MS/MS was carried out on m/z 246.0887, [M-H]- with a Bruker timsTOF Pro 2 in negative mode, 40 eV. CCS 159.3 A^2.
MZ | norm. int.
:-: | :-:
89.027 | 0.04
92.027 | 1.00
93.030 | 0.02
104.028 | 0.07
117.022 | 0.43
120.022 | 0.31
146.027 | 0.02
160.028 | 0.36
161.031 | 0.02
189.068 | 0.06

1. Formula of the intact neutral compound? C12H13N3O3
2. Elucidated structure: CCOc1ccc(C(=O)Nc2nonc2C)cc1
3. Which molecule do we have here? 4-ethoxy-N-(4-methyl-1,2,5-oxadiazol-3-yl)benzamide
